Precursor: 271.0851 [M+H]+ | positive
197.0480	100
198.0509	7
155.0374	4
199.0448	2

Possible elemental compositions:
C9H16ClFN2O4 (-1.6 ppm), C12H15ClN2O3 (+2.6 ppm), C9H19ClN2O3S (-9.9 ppm); 29 CHNOPSFCl formulas within 10 ppm
What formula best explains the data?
C12H15ClN2O3
Which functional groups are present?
ester, amide, aniline nitrogen, benzene ring, aryl chloride
Q: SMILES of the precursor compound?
CCOC(=O)CNc1cc(NC(C)=O)ccc1Cl
MS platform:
Bruker timsTOF Pro 2
Collision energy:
20 eV
Collision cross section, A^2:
220.3
